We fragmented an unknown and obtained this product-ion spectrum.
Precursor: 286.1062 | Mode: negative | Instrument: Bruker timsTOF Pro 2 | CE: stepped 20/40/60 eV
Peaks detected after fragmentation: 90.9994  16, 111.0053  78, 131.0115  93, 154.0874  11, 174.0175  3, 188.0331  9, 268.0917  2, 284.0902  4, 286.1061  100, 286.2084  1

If [M-H]- is correct, the neutral compound is 286.1062 + 1.0073 = 287.1135 Da.
Formula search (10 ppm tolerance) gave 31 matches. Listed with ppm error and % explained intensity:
C14H16F3NO2 +0.6 ppm, 99%
C11H17N3O6 +6.1 ppm, 92%
C10H12F3N7 +9.9 ppm, 93%
The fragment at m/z 154.0874 argues against C10H12F3N7, since only C14H16F3NO2 gives a fit, namely C8H12NO2-.
Formula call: C14H16F3NO2 | +0.6 ppm | RDBE 6
Product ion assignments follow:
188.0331 C8H5F3NO-, loss of C6H10O
154.0874 C8H12NO2-, loss of C6H3F3
131.0115 C6H2F3-, loss of C8H13NO2
111.0053 C6HF2-, loss of C8H14FNO2
90.9994 C6F-, loss of C8H15F2NO2
Fragmentation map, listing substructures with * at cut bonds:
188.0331 *CNC(=O)c1cc(F)c(F)c(F)c1
154.0874 *C(=O)NCC(O)C1CCCC1
131.0115 *c1cc(F)c(F)c(F)c1
These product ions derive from O=C(NCC(O)C1CCCC1)c1cc(F)c(F)c(F)c1, molecular formula C14H16F3NO2.
